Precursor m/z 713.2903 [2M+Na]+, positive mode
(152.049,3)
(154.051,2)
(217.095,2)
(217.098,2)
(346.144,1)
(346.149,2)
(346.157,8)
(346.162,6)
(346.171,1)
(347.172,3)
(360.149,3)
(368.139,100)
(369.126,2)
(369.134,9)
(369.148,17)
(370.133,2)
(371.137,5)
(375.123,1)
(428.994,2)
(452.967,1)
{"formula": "C18H23N3O2S", "smiles": "Cc1nc2c(s1)C(N(C)C(=O)c1cccc(OC(C)C)n1)CCC2", "instrument": "Bruker timsTOF Pro 2", "collision_energy": "20/40/60 eV combined", "ccs": "269.0"}
